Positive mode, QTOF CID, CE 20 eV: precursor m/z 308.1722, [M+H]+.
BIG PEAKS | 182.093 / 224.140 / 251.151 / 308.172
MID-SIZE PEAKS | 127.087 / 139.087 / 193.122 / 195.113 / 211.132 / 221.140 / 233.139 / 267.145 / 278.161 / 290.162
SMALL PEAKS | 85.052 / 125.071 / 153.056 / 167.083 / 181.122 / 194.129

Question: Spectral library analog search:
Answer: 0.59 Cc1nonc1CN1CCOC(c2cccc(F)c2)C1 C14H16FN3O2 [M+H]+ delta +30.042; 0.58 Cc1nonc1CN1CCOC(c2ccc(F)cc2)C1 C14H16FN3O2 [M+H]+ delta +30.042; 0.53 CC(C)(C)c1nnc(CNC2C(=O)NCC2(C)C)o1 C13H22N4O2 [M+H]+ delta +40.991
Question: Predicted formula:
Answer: C14H21N5O3
Question: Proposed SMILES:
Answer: C(COC)n1cc(C2OCCC2NCc2nonc2C)cn1
Question: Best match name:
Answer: (2R,3S)-2-[1-(2-methoxyethyl)-1H-pyrazol-4-yl]-N-[(4-methyl-1,2,5-oxadiazol-3-yl)methyl]oxolan-3-amine
